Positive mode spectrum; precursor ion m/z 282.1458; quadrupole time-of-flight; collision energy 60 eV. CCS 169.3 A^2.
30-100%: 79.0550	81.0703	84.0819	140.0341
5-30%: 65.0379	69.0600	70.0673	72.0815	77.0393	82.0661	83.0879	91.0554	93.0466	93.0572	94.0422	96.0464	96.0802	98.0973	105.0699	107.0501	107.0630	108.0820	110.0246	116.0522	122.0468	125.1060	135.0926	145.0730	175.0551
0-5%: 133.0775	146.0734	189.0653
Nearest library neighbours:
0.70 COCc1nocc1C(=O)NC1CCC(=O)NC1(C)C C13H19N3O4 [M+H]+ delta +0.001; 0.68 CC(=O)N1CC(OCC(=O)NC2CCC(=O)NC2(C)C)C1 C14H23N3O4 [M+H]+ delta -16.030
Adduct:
[M+H]+
Give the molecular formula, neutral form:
C13H19N3O4
Key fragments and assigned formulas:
140.0341 C6H6NO3+; 135.0926 C8H11N2+; 98.0973 C6H12N+; 91.0554 C7H7+; 84.0819 C5H10N+; 81.0703 C6H9+; 79.0550 C6H7+; 72.0815 C4H10N+
List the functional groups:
amide; lactam; methoxy
Can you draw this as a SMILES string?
COCc1nc(C(=O)NC2CCC(=O)NC2(C)C)co1
